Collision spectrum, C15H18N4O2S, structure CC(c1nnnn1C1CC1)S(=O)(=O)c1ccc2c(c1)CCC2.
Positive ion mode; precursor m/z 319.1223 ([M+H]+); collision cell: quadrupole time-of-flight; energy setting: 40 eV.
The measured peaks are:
77.039/9
80.050/8
91.055/24
94.066/55
115.055/29
116.063/32
117.070/100
129.070/23
130.078/16
137.042/12
138.091/41
143.086/40
145.102/30
157.101/17
158.109/35
165.037/71
